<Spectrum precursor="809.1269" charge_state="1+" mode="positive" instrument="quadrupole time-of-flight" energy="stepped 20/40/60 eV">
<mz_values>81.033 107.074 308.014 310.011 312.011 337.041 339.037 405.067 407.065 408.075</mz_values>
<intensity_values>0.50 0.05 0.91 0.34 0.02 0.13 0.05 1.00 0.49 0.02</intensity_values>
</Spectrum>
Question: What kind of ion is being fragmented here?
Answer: [2M+H]+
Question: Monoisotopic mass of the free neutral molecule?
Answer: 404.0598
Question: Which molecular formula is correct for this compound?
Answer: C19H17ClN2O4S
Question: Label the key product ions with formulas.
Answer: 107.074 C7H9N+, 81.033 C5H5O+
Question: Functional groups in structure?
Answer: amide, aniline nitrogen, sulfonamide, benzene ring, furan, aryl chloride
Question: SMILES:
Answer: CN(c1ccccc1)S(=O)(=O)c1ccc(Cl)c(C(=O)NCc2ccco2)c1
Question: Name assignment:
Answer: 2-chloro-N-[(furan-2-yl)methyl]-5-[methyl(phenyl)sulfamoyl]benzamide
